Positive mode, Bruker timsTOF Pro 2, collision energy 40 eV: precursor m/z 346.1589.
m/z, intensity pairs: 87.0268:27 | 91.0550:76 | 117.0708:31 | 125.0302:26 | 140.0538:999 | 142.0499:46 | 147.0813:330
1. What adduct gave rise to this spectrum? [M+H]+
2. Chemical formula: C18H23N3O2S
3. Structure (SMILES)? CCc1cnc(C(C)NC(=O)NC2CCc3c(OC)cccc32)s1
4. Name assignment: 3-[1-(5-ethyl-1,3-thiazol-2-yl)ethyl]-1-(4-methoxy-2,3-dihydro-1H-inden-1-yl)urea
